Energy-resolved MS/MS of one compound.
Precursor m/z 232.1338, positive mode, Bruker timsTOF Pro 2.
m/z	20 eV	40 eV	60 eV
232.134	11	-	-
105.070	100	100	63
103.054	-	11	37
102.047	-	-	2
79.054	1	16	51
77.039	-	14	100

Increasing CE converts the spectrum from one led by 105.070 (C8H9+) to one led by 77.039 (C6H5+).
ADDUCT: [M+H-H2O]+
FORMULA: C14H19NO3
SMILES: O=C(O)C(CCC)NC(=O)Cc1cccc(C)c1
